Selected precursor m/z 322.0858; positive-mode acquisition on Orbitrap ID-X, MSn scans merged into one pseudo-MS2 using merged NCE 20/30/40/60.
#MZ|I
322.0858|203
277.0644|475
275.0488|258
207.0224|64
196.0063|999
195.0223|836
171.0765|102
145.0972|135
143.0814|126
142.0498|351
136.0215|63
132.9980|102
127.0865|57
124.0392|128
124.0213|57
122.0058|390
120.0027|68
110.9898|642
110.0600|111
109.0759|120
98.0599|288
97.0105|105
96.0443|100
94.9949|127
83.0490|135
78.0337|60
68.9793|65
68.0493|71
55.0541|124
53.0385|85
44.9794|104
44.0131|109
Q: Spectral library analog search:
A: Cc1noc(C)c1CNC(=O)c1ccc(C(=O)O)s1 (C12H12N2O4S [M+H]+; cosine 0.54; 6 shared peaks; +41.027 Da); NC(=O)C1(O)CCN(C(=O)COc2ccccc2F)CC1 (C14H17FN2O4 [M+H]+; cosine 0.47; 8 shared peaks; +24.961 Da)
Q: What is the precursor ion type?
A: [M+H]+
Q: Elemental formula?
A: C14H15N3O4S
Q: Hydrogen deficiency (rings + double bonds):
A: 9
Q: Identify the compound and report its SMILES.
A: NC(=O)C1(O)CCN(C(=O)c2cc(-c3cccs3)on2)CC1
